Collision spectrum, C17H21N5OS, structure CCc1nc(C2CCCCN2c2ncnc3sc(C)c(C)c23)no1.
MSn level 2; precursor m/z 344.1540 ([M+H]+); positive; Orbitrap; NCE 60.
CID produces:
s [30-100%] at m/z 218.0747.
m [5-30%] at m/z 56.0494 57.0334 67.0541 82.0649 84.0806 109.0759 163.0323 180.0588 192.0589 246.1057.
w [0-5%] at m/z 55.0541 122.0345 164.0680 165.0480 179.0506 190.0434 204.0591 205.0548 273.1163.
